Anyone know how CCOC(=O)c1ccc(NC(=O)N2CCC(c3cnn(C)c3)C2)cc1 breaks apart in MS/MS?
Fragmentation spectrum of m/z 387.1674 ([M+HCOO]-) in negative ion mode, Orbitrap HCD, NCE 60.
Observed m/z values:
dominant: m/z 162.0191 118.0294 92.0501 44.9977 41.9981
intermediate: m/z 341.1616 313.1303 190.0504 164.0710 150.1031 136.0399 135.0321 119.0133 95.0610 91.0423 81.0453
minor: m/z 269.1396 120.0450 117.0214 107.0610
